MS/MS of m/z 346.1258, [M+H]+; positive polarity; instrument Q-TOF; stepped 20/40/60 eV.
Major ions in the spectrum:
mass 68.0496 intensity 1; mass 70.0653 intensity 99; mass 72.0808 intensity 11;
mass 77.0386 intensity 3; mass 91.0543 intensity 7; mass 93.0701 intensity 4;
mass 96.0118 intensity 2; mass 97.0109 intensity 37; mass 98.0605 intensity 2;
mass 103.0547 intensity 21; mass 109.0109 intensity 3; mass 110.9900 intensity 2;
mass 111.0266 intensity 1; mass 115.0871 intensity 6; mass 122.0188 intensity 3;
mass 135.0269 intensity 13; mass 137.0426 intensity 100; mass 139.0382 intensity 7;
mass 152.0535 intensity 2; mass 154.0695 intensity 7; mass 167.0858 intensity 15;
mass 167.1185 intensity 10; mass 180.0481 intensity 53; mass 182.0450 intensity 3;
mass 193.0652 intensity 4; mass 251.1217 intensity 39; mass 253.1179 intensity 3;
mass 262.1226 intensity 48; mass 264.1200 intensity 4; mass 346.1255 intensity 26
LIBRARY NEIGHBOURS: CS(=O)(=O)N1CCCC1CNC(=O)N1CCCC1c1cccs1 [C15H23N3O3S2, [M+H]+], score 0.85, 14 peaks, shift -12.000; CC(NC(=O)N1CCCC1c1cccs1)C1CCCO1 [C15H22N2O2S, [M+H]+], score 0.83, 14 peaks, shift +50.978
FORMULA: C14H23N3O3S2
GROUPS: sulfonamide, urea, pyrrolidine, thiophene
SMILES: O=C(NCC(C)(C)NS(C)(=O)=O)N1CCCC1c1cccs1
